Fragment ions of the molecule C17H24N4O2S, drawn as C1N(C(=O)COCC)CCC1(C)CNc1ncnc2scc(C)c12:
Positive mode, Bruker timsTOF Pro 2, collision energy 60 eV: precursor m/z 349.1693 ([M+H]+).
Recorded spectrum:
98.0971 / 13 | 122.0064 / 14 | 149.0173 / 100 | 151.0332 / 22 | 166.0441 / 69 | 178.0439 / 82 | 204.0602 / 15 | 218.0754 / 11
